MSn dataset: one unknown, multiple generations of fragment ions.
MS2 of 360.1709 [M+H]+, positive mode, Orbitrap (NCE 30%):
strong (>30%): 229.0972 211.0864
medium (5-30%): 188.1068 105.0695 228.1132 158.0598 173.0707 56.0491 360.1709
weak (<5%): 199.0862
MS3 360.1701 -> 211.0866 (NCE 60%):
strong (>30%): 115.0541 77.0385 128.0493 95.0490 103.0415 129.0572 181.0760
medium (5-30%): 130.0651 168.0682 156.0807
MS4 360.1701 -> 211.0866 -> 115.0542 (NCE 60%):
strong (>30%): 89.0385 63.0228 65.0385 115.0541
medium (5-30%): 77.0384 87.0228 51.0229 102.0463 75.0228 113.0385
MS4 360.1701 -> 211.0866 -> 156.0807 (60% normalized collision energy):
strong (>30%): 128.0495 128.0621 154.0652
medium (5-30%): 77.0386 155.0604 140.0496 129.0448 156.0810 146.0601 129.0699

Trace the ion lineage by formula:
C22H22N3O2+ -(C9H11NO)-> C13H11N2O+ -(C4H4N2O)-> C9H7+
C22H22N3O2+ -(C9H11NO)-> C13H11N2O+ -(C2HNO)-> C11H10N+
formula	C22H21N3O2
smiles	Cc1ccccc1CC(=O)N1CC(n2nc(-c3ccccc3)ccc2=O)C1
